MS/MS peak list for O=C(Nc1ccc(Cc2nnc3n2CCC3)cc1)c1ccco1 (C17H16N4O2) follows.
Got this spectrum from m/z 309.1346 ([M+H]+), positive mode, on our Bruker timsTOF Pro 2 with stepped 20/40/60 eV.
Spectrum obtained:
mz=95.013, I=0.537, annotation=C5H3O2+; mz=107.050, I=0.163; mz=110.071, I=0.037, annotation=C5H8N3+; mz=122.072, I=0.143, annotation=C6H8N3+; mz=188.071, I=0.036, annotation=C11H10NO2+; mz=200.071, I=0.093, annotation=C12H10NO2+; mz=309.135, I=1.000, annotation=C17H17N4O2+
CCS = 181.2
